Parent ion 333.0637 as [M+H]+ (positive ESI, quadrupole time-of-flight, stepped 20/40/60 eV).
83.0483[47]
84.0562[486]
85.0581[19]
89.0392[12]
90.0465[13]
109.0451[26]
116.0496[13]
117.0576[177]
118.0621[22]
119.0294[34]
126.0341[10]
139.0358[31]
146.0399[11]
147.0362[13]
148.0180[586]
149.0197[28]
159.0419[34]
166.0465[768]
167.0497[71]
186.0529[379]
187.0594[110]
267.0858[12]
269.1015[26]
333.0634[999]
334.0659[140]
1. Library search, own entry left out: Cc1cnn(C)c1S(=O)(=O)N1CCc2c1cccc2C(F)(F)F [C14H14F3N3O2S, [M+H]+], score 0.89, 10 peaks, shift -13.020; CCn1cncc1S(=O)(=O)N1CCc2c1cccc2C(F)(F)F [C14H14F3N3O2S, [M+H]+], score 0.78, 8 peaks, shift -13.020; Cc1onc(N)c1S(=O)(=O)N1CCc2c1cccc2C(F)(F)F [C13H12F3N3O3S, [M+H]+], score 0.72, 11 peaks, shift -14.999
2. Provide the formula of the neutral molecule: C12H11F3N4O2S
3. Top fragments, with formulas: 186.0529 C9H7F3N+; 166.0465 C9H6F2N+; 84.0562 C3H6N3+
4. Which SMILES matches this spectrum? Cn1nncc1S(=O)(=O)N1CCc2c1cccc2C(F)(F)F
